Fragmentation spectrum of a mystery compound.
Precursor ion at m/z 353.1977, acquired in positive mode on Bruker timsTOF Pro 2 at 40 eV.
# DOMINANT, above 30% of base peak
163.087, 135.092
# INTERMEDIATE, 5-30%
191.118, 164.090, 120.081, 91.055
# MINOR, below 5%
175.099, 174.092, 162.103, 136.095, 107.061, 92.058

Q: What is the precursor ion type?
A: [M+H]+
Q: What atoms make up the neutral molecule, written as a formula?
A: C20H24N4O2
Q: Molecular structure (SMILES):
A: [nH]1nc(CC(=O)NC2CCN(Cc3ccccc3)C2=O)c2c1CCCC2
Q: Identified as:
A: N-(1-benzyl-2-oxopyrrolidin-3-yl)-2-(4,5,6,7-tetrahydro-1H-indazol-3-yl)acetamide
